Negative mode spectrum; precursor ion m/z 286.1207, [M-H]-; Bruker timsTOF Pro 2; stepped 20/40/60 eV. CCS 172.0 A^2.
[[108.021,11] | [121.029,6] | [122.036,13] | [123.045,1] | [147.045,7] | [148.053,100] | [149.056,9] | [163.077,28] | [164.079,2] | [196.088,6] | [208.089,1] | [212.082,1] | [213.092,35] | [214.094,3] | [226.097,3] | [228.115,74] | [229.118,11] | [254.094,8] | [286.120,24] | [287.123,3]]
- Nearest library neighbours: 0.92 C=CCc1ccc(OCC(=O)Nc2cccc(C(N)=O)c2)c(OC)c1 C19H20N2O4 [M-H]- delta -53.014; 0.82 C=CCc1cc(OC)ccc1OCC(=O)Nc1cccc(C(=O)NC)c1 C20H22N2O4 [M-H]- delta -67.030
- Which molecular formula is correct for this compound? C15H17N3O3
- RDBE: 9
- What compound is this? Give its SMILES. C=CCc1ccc(OCC(=O)Nc2cc[nH]n2)c(OC)c1
